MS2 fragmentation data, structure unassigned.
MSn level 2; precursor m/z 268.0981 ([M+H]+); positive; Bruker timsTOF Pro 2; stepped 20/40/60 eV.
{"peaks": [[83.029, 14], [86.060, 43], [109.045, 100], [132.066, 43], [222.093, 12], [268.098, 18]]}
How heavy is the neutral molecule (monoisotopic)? 267.0907. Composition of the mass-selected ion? C13H15FNO4+. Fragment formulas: 222.093 C12H13FNO2+; 132.066 C5H10NO3+; 109.045 C7H6F+; 86.060 C4H8NO+. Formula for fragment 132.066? C5H10NO3+. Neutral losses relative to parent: CH2O2 (formic acid (or H2O + CO)) to 222.093. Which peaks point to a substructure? 109.045 = fluorobenzyl. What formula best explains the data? C13H14FNO4. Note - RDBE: 7. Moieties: carboxylic acid; amide; benzene ring; morpholine; aryl fluoride. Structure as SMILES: O=C(O)C1CN(C(=O)Cc2cccc(F)c2)CCO1.
